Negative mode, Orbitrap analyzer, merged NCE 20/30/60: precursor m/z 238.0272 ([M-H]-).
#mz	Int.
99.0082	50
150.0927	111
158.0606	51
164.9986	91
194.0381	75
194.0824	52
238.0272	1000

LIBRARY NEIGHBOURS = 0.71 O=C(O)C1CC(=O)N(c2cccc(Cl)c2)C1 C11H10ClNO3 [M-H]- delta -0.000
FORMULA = C11H10ClNO3
FRAGMENTS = 194.0381 C10H9ClNO-; 164.9986 C8H4ClNO-; 158.0606 C10H8NO-; 99.0082 C4H3O3-
GROUPS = carboxylic acid, amide, benzene ring, aryl chloride
SMILES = O=C(NC1(C(=O)O)CC1)c1ccccc1Cl
